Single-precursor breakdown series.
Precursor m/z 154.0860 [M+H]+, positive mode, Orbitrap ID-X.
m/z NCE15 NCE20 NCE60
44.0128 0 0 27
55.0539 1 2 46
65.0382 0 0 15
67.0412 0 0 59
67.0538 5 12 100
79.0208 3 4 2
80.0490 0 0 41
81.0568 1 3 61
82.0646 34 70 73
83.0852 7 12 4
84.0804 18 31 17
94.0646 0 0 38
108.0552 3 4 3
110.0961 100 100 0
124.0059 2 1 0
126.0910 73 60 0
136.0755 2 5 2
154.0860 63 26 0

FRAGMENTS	126.0910 C7H12NO+, 110.0961 C7H12N+, 94.0646 C6H8N+, 82.0646 C5H8N+, 81.0568 C5H7N+, 80.0490 C5H6N+, 67.0412 C4H5N+, 65.0382 C5H5+
FORMULA	C8H11NO2
SMILES	CCc1c(C(=O)O)ccn1C
